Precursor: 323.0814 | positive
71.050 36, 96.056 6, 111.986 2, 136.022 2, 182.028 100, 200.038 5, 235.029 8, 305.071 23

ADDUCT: [M+H]+
FORMULA: C13H14N4O4S
FRAGMENTS: 305.071 C13H13N4O3S+, 235.029 C9H7N4O2S+, 182.028 C8H8NO2S+, 96.056 C4H6N3+, 71.050 C4H7O+
RDBE: 9
GROUPS: carboxylic acid; amide; pyrazole; thiazole
SMILES: O=C(O)Cn1ccc(NC(=O)c2csc(C3CCCO3)n2)n1
INSTRUMENT: Bruker timsTOF Pro 2
COLLISION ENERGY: 40 eV
CCS: 178.0
